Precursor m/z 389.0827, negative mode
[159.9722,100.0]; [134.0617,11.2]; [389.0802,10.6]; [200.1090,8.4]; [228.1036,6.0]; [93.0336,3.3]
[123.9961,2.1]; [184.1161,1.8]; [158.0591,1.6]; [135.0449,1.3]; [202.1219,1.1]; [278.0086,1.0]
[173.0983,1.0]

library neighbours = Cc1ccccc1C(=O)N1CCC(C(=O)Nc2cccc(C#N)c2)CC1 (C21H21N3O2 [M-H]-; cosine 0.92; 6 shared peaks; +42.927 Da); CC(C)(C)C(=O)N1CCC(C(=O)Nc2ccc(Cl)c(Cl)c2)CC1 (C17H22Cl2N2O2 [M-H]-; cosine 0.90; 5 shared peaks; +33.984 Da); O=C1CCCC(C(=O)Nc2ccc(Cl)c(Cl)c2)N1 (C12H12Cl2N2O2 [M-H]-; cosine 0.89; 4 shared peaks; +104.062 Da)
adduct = [M-H]-
neutral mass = 390.0902
candidate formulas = C20H20Cl2N2O2 (-0.5 ppm), C22H10N6O2 (+8.9 ppm), C14H27ClO6S2 (-9.7 ppm); 190 CHNOPSFCl formulas within 10 ppm
formula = C20H20Cl2N2O2
smiles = Cc1ccc(C(=O)N2CCC(C(=O)Nc3ccc(Cl)c(Cl)c3)CC2)cc1
instrument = Bruker timsTOF Pro 2
collision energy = 40 eV
ccs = 212.0
